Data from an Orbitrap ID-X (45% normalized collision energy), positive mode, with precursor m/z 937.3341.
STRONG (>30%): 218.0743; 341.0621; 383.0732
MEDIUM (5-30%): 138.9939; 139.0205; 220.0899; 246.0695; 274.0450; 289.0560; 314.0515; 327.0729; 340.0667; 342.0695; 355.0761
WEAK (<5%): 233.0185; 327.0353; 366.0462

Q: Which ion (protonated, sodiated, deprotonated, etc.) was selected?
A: [M+H]+
Q: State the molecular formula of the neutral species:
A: C48H54Cl2N10O2S2
Q: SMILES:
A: Cc1sc2c(c1C)C(c1ccc(Cl)cc1)=NC(CC(=O)NCCCCCCCCCCNC(=O)CC1N=C(c3ccc(Cl)cc3)c3c(sc(C)c3C)-n3c(C)nnc31)c1nnc(C)n1-2
